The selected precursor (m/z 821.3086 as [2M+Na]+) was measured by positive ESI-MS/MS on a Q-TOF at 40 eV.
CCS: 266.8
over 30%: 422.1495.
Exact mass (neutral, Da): 399.1594. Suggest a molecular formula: C21H22FN3O4.
